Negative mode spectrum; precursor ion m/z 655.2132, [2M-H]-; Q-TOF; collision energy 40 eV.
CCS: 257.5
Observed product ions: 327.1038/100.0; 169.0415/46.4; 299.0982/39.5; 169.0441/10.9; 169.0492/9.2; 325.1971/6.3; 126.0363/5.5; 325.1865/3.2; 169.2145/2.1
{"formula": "C15H16N6OS", "fragments": "327.1038 C15H15N6OS-, 169.0441 C7H9N2OS-", "groups": "amide; benzene ring; thiazole", "smiles": "c1(CNC(=O)c2cnc(CCC)s2)ccc(-c2nnn[nH]2)cc1"}
